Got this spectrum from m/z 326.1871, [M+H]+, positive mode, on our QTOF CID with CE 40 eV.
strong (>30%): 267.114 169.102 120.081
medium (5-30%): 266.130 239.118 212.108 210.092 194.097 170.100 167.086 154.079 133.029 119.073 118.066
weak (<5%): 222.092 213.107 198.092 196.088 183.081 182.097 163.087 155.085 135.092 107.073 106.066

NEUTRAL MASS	325.1790
PRECURSOR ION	C19H24N3O2+
FRAGMENTS	267.114 C16H15N2O2+; 266.130 C16H16N3O+; 239.118 C15H15N2O+; 210.092 C14H12NO+; 133.029 C8H5O2+; 120.081 C8H10N+; 119.073 C8H9N+; 118.066 C8H8N+
FORMULA	C19H23N3O2
RDBE	10
GROUPS	amide, benzene ring, pyridine
SMILES	C(=O)(NCCc1ccc(C)nc1)c1cccc(C(=O)NCCC)c1
